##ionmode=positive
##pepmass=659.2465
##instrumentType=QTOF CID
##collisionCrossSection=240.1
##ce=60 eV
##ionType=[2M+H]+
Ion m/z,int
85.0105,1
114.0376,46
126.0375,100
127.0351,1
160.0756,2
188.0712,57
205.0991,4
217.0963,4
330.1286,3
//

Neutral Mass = 329.1198
Formula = C17H19N3O2S
Precursor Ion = C34H39N6O4S2+
Rdbe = 10
Smiles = Cc1nc(C)c(CNC(=O)c2cccc(N3CCCC3=O)c2)s1
